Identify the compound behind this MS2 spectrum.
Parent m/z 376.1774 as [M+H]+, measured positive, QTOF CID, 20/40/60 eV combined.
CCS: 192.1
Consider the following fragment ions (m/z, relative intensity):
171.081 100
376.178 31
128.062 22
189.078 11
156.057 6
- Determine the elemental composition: C21H21N5O2
- Any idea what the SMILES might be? COc1ccc2cc(CNC(=O)c3cn(C)nc3-c3cnn(C)c3)ccc2c1
